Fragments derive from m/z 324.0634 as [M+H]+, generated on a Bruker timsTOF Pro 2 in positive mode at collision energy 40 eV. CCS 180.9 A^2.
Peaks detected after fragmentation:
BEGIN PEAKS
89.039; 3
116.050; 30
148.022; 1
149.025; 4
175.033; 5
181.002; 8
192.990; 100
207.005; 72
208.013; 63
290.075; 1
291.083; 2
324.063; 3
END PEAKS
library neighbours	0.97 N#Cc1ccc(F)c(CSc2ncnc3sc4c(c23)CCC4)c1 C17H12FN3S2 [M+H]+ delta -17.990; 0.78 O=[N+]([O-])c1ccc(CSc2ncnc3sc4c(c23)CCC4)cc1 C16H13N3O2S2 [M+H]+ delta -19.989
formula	C17H13N3S2
fragments	208.013 C9H8N2S2+; 207.005 C9H7N2S2+; 192.990 C8H5N2S2+
groups	nitrile, thioether, benzene ring, thiophene, pyrimidine
smiles	N#Cc1ccc(CSc2ncnc3sc4c(c23)CCC4)cc1
name	4-({7-thia-9,11-diazatricyclo[6.4.0.0,2,6]dodeca-1(12),2(6),8,10-tetraen-12-ylsulfanyl}methyl)benzonitrile
